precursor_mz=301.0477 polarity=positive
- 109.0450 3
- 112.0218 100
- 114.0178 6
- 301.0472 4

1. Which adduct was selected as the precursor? [M+H]+
2. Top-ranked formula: C12H13FN2O2S2
3. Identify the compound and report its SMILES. O=S(=O)(NC(C)c1nccs1)c1cc(F)ccc1C
4. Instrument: Bruker timsTOF Pro 2
5. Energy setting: 20/40/60 eV combined
6. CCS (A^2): 161.5
